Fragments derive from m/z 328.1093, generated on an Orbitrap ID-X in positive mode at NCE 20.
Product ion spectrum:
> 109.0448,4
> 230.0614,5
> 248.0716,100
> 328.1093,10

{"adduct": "[M+H]+", "formula": "C17H14FN3O3", "groups": "amide; benzene ring; pyridine; aryl fluoride", "smiles": "Cc1cc(NC(=O)c2cccn(Cc3ccccc3F)c2=O)no1"}
